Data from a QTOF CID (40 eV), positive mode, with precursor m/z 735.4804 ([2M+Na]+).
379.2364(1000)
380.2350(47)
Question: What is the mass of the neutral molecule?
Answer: 356.2464
Question: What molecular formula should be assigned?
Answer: C22H32N2O2
Question: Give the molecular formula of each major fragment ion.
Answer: 379.2364 C22H32N2NaO2+
